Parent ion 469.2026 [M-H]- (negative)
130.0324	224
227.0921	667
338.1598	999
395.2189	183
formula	C23H30N6O3S
smiles	CCCn1c(=O)c2ccc(C(=O)NC3CCCC3)cc2n2c(SCC(=O)NC(C)C)nnc12
instrument	Orbitrap ID-X
collision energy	NCE 30%
